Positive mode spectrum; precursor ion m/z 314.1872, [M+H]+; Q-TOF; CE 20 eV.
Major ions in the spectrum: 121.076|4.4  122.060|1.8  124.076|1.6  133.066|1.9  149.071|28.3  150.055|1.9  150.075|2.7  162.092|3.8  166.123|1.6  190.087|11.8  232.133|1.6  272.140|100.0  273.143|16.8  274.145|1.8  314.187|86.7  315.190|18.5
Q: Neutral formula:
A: C18H23N3O2
Q: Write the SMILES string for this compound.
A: CC(C)Oc1ccc(N(C)C(=O)C2CC2c2cnn(C)c2)cc1
